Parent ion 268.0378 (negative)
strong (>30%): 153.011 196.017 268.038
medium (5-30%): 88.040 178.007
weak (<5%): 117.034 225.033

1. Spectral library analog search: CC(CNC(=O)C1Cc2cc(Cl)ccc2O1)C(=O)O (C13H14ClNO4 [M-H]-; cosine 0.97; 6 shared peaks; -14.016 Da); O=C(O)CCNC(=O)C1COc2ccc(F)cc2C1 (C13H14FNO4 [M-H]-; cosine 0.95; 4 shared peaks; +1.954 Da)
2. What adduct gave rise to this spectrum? [M-H]-
3. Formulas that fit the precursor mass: C12H12ClNO4 (-1.5 ppm), C5H11F4N3O3S (-2.4 ppm), C10H8F5NO2 (-9.1 ppm); 31 CHNOPSFCl formulas within 10 ppm
4. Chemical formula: C12H12ClNO4
5. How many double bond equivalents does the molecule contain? 7
6. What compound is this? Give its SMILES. N(CCC(=O)O)C(=O)C1Cc2cc(Cl)ccc2O1
7. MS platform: Bruker timsTOF Pro 2
8. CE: stepped 20/40/60 eV
9. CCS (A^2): 225.2
